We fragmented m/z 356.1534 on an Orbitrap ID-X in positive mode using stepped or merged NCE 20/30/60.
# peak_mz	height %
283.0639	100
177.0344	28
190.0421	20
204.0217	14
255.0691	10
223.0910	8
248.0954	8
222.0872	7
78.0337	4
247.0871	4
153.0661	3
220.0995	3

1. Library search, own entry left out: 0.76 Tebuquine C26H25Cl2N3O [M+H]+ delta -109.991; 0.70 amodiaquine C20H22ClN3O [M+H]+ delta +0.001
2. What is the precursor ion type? [M+H]+
3. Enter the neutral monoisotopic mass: 355.1451
4. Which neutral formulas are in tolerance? C18H21N5OS (-1.6 ppm), C20H22ClN3O (+2.8 ppm), C15H27F2NO2S2 (+2.8 ppm); 28 CHNOPSFCl formulas within 5 ppm
5. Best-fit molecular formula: C20H22ClN3O
6. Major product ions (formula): 283.0639 C16H12ClN2O+, 255.0691 C15H12ClN2+, 247.0871 C16H11N2O+, 220.0995 C15H12N2+, 78.0337 C5H4N+
7. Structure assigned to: N-tert-butyl isoquine
8. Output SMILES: CC(C)(C)NCc1ccc(Nc2ccnc3cc(Cl)ccc23)cc1O
